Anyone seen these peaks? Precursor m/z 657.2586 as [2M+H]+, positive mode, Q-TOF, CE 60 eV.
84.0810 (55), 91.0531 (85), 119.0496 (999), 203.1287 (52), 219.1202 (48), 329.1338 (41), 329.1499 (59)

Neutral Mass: 328.1245
Formula: C18H20N2O2S
Smiles: Cc1ccc(C(=O)N2CCC(NC(=O)c3ccsc3)CC2)cc1
